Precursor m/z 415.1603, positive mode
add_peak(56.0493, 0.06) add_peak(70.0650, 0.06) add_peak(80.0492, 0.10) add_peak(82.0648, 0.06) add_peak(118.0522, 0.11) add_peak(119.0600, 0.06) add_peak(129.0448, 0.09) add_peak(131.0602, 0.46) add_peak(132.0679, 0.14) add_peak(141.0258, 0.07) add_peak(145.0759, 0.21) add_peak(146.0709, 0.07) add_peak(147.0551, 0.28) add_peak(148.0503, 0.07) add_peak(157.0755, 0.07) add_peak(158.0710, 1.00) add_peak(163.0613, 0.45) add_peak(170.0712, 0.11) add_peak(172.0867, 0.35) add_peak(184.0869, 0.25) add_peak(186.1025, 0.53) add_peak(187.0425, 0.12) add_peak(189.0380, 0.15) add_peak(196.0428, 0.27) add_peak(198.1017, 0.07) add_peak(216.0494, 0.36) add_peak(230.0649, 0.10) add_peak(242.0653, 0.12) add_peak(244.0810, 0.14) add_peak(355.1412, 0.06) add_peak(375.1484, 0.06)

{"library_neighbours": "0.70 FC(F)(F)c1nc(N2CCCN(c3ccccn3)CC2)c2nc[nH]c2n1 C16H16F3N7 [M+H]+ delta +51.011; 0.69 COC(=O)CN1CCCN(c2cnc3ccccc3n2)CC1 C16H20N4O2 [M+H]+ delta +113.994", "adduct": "[M+H]+", "formula": "C19H17F3N8", "groups": "benzene ring; trifluoromethyl", "smiles": "FC(F)(F)c1nnc2ccc(N3CCCN(c4cnc5ccccc5n4)CC3)nn12", "instrument": "Orbitrap ID-X", "collision_energy": "NCE 60"}
